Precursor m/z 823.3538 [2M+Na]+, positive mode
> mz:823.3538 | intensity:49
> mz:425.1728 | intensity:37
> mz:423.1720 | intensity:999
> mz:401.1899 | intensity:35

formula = C22H28N2O3S
instrument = Bruker timsTOF Pro 2
collision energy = 20 eV
ccs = 271.0
